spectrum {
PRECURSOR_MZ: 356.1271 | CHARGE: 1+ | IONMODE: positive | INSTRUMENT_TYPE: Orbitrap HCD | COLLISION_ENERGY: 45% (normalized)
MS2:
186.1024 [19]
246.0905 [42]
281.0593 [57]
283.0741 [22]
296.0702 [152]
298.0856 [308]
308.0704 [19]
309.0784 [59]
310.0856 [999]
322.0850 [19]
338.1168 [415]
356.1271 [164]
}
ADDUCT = [M+H]+
NEUTRAL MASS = 355.1200
CANDIDATE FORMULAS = C18H18ClN5O (-0.5 ppm), C15H18F5NO3 (-2.4 ppm), C7H21Cl2F2N9O (-4.5 ppm), C10H16F3N7O4 (-5.0 ppm); 39 CHNOPSFCl formulas within 5 ppm
FORMULA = C18H18ClN5O
FRAGMENTS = 338.1168 C18H17ClN5+, 310.0856 C16H13ClN5+, 298.0856 C15H13ClN5+
GROUPS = alcohol; aniline nitrogen; benzene ring; pyridine; pyrimidine; aryl chloride
SMILES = N(CCCO)c1cc(-c2ccnc(Nc3cccc(Cl)c3)n2)ccn1
